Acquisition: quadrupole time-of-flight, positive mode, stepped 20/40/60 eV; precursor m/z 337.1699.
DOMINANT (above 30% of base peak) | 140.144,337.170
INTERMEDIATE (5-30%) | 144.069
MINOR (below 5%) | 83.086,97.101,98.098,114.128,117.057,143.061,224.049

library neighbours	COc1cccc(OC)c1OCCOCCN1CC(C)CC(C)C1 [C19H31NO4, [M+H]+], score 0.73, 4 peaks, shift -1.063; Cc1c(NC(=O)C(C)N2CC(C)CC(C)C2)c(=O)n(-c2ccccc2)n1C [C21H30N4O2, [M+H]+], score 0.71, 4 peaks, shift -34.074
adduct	[M+H]+
neutral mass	336.1620
formula	C16H24N4O2S
fragments	144.069 C9H8N2+, 143.061 C9H7N2+, 140.144 C9H18N+
smiles	CC1CC(C)CN(CCNc2ccc(S(N)(=O)=O)cc2C#N)C1
